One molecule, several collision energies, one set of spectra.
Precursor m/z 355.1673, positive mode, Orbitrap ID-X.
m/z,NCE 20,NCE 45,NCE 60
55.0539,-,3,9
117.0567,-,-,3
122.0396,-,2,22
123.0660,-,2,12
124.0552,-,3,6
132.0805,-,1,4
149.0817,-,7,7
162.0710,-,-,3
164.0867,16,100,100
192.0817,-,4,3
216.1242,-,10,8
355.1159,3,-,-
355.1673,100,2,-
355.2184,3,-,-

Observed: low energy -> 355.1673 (C18H20FN6O+) base peak; high energy -> 164.0867 (C10H11FN+) base peak.
Precursor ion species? [M+H]+
Assign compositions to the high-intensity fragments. 216.1242 C11H14N5+, 164.0867 C10H11FN+, 122.0396 C7H5FN+
Q: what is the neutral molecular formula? C18H19FN6O
Any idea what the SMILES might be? CCc1cc(NC2CCCN(c3ccccc3F)C2=O)n2ncnc2n1
Name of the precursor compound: 3-({5-ethyl-[1,2,4]triazolo[1,5-a]pyrimidin-7-yl}amino)-1-(2-fluorophenyl)piperidin-2-one
